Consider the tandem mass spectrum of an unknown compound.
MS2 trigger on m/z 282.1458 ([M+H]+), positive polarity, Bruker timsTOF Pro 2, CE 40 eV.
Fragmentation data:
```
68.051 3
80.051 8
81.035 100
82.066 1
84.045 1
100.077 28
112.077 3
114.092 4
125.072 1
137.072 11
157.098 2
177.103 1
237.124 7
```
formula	C13H19N3O4
smiles	C1C(OC)CN(CC(=O)NCc2ccco2)C1C(N)=O
name	(2S,4S)-1-({[(furan-2-yl)methyl]carbamoyl}methyl)-4-methoxypyrrolidine-2-carboxamide
